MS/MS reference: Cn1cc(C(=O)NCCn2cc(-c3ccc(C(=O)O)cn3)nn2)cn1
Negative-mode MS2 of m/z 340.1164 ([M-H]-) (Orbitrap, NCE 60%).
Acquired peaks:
117.0453/100%; 145.0513/47% C7H5N4-; 41.9981/26% CNO-; 116.0375/20%; 118.0405/18% C6H4N3-;
90.0344/10% C6H4N-; 65.0140/10% C3HN2-; 119.0246/7% C6H3N2O-; 115.0298/6%; 213.1025/6%;
124.0511/5% C5H6N3O-; 199.0357/3%; 145.1016/3%; 81.0453/2% C4H5N2-
